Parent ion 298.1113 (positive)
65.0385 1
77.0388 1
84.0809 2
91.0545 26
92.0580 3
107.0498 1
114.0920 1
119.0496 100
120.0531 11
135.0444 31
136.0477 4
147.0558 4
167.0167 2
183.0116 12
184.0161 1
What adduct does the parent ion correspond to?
[M+H]+
What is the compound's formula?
C14H19NO4S
MS2 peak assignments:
183.0116 C8H7O3S+; 119.0496 C8H7O+; 91.0545 C7H7+
Are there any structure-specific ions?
91.0545 = benzyl/tropylium
Top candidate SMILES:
CCC1CN(S(=O)(=O)c2ccc3c(c2)CCO3)CCO1
Instrument:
Bruker timsTOF Pro 2
Which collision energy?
40 eV
CCS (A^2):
164.7
